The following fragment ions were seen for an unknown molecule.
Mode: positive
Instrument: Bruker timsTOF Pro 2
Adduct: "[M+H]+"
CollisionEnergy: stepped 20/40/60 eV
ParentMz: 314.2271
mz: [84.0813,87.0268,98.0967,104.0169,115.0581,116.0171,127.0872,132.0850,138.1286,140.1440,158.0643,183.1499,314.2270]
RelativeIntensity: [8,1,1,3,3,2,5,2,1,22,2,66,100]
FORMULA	C16H31N3OS
SMILES	C1CN(C(=O)NC2CCN(CC(C)C)CC2)CC(CC)S1
NAME	2-ethyl-N-[1-(2-methylpropyl)piperidin-4-yl]thiomorpholine-4-carboxamide
